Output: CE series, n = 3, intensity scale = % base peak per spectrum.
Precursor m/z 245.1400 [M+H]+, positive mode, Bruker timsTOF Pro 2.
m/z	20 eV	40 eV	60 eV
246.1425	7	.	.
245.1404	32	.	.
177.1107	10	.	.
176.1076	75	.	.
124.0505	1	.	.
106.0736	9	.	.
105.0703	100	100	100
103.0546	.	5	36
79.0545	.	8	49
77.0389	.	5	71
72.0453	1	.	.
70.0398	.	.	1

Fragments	176.1076 C11H14NO+, 105.0703 C8H9+, 103.0546 C8H7+, 79.0545 C6H7+, 77.0389 C6H5+
Formula	C13H16N4O
Name	N-[(4-methylphenyl)methyl]-3-(1H-1,2,4-triazol-1-yl)propanamide
Smiles	Cc1ccc(CNC(=O)CCn2cncn2)cc1
